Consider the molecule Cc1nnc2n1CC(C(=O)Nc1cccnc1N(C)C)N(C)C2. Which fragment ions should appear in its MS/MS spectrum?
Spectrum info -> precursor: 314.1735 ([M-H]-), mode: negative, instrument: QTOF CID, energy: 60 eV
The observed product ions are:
low (up to 5%):
123.0670 [C5H7N4-]; 121.0631; 108.0558 [C5H6N3-]
mid (5 to 30%):
125.0818 [C5H9N4-]
high (over 30%):
95.0491; 107.0372 [C4H3N4-]
CCS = 177.8
